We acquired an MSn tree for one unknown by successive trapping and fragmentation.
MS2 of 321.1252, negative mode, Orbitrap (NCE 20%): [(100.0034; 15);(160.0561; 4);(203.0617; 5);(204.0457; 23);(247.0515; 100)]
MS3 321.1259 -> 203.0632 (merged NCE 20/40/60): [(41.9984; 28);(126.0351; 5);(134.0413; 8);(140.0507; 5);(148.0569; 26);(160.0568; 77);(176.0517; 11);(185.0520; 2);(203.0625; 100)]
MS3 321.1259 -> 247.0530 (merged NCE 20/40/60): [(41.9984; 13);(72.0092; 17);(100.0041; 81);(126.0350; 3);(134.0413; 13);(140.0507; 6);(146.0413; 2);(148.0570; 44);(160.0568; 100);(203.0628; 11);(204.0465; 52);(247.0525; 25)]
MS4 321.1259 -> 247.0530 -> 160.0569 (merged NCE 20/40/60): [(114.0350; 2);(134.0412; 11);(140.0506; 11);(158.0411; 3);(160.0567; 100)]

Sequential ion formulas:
C16H18FN2O4- -(C5H10O3)-> C11H8FN2O-
C16H18FN2O4- -(C4H10O)-> C12H8FN2O3- -(C2HNO3)-> C10H7FN-
Question: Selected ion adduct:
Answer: [M-H]-
Question: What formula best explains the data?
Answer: C16H19FN2O4
Question: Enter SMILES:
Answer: CC(C)(C)OC(=O)NC(Cc1c[nH]c2ccc(F)cc12)C(=O)O
